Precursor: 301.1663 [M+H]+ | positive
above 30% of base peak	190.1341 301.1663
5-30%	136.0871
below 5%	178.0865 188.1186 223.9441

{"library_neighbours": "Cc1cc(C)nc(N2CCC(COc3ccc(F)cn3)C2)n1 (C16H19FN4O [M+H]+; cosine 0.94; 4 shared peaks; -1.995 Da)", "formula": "C16H20N4O2", "smiles": "O=C(NC1CCN(c2cc(C3CC3)[nH]n2)CC1)c1ccco1", "instrument": "Orbitrap ID-X", "collision_energy": "NCE 20%"}
